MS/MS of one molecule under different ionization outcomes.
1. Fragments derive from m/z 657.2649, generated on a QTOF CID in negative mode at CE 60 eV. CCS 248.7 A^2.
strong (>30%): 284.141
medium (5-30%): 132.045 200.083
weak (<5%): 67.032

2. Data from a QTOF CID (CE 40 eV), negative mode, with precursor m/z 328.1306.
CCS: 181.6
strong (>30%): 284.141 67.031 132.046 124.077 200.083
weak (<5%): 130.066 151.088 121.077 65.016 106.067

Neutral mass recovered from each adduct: 329.1361 from 657.2649 as [2M-H]-, 329.1379 from 328.1306 as [M-H]-.
1. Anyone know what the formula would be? C17H19N3O4
2. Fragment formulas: from the [2M-H]- precursor, 284.141 C16H18N3O2-; 200.083 C11H10N3O-; 132.045 C8H6NO-
3. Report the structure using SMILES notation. O=C(O)Cc1cccc(NC(=O)c2ccn(C3CCOCC3)n2)c1
